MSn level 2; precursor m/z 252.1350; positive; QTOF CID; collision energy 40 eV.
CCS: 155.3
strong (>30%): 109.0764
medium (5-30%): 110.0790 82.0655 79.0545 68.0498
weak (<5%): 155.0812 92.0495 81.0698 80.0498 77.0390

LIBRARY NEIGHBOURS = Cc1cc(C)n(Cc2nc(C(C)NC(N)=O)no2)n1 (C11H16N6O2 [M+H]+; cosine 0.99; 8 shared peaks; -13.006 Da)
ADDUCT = [M+H]+
FORMULA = C12H17N3O3
FRAGMENTS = 109.0764 C6H9N2+; 82.0655 C5H8N+; 68.0498 C4H6N+
RDBE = 6
SMILES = Cc1cc(C)n(CC(=O)N(CC(=O)O)C2CC2)n1
